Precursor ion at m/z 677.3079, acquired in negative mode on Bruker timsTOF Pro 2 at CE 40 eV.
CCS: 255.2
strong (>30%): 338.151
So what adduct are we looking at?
[2M-H]-
State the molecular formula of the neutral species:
C19H21N3O3
What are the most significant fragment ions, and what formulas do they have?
338.151 C19H20N3O3-
